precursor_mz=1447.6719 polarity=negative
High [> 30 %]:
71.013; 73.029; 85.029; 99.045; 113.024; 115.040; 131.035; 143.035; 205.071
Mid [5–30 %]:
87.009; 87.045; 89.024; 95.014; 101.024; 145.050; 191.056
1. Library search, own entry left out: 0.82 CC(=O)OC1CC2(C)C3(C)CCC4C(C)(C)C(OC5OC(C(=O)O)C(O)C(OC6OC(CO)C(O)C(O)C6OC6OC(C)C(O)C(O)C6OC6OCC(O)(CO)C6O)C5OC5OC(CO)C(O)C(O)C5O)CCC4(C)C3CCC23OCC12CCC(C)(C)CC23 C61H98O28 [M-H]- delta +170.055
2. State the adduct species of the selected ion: [M-H]-
3. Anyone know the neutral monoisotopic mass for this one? 1448.6824
4. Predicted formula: C69H108O32
5. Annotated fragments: 205.071 C8H13O6-; 143.035 C6H7O4-; 131.035 C5H7O4-; 115.040 C5H7O3-; 113.024 C5H5O3-; 99.045 C5H7O2-; 85.029 C4H5O2-; 71.013 C3H3O2-
6. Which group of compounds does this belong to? Terpene glycosides
7. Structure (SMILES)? C(=O)(O)C1OC(OC2CCC3(C)C(CCC4(C)C3CCC35OC(O)C6(C(O)CC43C)C(OC(=O)C(C)=CC)C(OC(=O)C(C)=CC)C(C)(C)CC65)C2(C)C)C(OC2OC(CO)C(O)C(O)C2O)C(OC2OC(CO)C(O)C(O)C2OC2OC(C)C(O)C(O)C2OC2OCC(O)C(O)C2O)C1O
8. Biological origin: Maesa japonica
9. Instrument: Orbitrap ID-X
10. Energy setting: stepped or merged NCE 20/45/60
